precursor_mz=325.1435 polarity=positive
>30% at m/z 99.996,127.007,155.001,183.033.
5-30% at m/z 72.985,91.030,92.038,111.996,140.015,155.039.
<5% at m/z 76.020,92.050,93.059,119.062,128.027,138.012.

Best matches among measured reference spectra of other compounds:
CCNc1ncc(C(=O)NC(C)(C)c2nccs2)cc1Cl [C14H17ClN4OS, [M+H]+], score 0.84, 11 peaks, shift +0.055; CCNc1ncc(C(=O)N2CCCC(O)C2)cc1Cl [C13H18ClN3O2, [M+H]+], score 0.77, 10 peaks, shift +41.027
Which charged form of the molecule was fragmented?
[M+H]+
What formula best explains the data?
C15H21ClN4O2
Main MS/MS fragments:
183.033 C8H8ClN2O+, 155.039 C7H8ClN2+, 155.001 C6H4ClN2O+, 127.007 C5H4ClN2+, 111.996 C5H3ClN+, 76.020 C5H2N+
Calc. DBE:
7
Connectivity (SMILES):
CCNc1ncc(C(=O)N2CCCC(NC(C)=O)C2)cc1Cl
Instrument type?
Bruker timsTOF Pro 2
Collision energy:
60 eV
Collision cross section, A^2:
176.9
